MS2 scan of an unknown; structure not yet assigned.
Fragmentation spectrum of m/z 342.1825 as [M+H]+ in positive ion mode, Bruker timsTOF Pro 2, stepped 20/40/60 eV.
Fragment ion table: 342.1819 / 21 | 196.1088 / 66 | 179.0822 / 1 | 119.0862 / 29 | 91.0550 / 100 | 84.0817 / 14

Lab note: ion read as [M+H]+, so M = 342.1825 - 1.0073 = 341.1752 Da.
At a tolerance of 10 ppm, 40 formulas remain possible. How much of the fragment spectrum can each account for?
C16H24FN3O4 +0.4 ppm, 100%
C17H28NO4P -1.1 ppm, 100%
C18H28ClNO3 -1.6 ppm, 100%
C19H23N3O3 +3.8 ppm, 100%
Coverage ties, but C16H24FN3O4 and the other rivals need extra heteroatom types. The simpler C19H23N3O3 is right (+3.8 ppm; RDBE 10).
Annotated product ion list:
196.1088 C9H14N3O2+, loss of C10H10O
119.0862 C9H11+, loss of C10H13N3O3
91.0550 C7H7+, loss of C12H17N3O3; benzyl/tropylium
84.0817 C5H10N+, loss of C14H14N2O3; tetrahydropyridinium (piperidine type)
Conclusion: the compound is CCC(C(=O)N1CCC(NC(=O)c2ccon2)CC1)c1ccccc1, formula C19H23N3O3.
